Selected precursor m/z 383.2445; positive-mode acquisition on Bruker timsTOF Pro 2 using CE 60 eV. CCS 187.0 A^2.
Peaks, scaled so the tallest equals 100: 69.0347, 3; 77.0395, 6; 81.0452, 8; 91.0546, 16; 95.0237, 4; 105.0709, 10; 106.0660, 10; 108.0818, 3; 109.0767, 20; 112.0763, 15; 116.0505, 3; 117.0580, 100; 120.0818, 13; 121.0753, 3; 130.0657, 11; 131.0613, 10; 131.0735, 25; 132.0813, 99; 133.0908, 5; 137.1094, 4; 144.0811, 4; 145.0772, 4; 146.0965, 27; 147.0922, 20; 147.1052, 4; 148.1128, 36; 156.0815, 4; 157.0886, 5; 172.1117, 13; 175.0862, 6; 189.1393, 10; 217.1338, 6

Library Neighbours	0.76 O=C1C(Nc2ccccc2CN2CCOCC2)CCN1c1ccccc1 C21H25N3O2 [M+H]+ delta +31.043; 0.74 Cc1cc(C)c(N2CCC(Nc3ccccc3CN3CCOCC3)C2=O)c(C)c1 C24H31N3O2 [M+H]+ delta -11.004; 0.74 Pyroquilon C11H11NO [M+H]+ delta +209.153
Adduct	[M+H]+
Candidate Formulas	C22H30N4O2 (+0.9 ppm), C17H33F3N4S (-1.5 ppm), C19H31FN4O3 (-2.1 ppm), C15H27FN10O (+4.9 ppm), C19H31F5N2 (-9.2 ppm); 42 CHNOPSFCl formulas within 10 ppm
Formula	C22H30N4O2
Smiles	CCn1cc(C2OCCC2C(=O)N2CCN(C(C)C)c3ccccc3C2)cn1
